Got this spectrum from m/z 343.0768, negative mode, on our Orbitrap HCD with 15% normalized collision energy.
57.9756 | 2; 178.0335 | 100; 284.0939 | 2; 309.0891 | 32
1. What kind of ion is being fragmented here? [M-H]-
2. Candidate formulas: C14H14F6O3 (-1.9 ppm), C17H16N2O4S (+2.9 ppm), C20H13ClN4 (+3.5 ppm), C15H19ClFN2O2P (-4.6 ppm); 48 CHNOPSFCl formulas within 5 ppm
3. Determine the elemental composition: C17H16N2O4S
4. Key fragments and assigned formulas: 178.0335 C9H8NOS-
5. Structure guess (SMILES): Cc1cc(C)c(O)c(NC(=S)NC(=O)c2ccc3c(c2)OCO3)c1
